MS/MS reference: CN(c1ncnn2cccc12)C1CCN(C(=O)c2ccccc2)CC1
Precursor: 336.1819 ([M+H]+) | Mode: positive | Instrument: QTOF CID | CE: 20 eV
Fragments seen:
big peaks (> 30 %)	336.183 188.108 105.035
mid-size peaks (5–30 %)	149.083
small peaks (≤ 5 %)	161.084
CCS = 178.2
